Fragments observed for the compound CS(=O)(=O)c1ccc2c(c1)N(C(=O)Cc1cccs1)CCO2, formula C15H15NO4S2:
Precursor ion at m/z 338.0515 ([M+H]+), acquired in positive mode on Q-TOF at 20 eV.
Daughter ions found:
{97.011, 1.00 | 120.044, 0.03 | 125.006, 0.15 | 135.068, 0.45 | 162.056, 0.02 | 198.023, 0.03 | 212.038, 0.10 | 214.054, 0.19 | 240.033, 0.10 | 259.067, 0.29 | 338.053, 0.95}
CCS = 181.1
